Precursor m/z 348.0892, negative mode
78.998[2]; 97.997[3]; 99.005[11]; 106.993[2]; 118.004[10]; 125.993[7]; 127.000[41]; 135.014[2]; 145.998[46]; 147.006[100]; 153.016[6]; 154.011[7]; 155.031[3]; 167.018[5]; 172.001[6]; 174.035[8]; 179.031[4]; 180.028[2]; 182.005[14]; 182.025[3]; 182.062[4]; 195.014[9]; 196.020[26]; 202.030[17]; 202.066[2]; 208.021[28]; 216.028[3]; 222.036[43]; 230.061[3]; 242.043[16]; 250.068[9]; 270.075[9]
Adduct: [M-H]-
Neutral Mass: 349.0959
Formula: C15H18F3NO3S
Precursor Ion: C15H17F3NO3S-
Fragments: 242.043 C11H7F3NO2-, 208.021 C10H4F2NO2-, 182.005 C8H2F2NO2-, 147.006 C6H2F3O-, 145.998 C6HF3O-, 127.000 C6HF2O-, 118.004 C5HF3-, 99.005 C5HF2-
Groups: amide; phenol; benzene ring; aryl fluoride
Smiles: CCS(=O)C1CCCCC1NC(=O)c1cc(F)c(F)c(O)c1F
Instrument: Bruker timsTOF Pro 2
Collision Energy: 60 eV
Ccs: 178.0
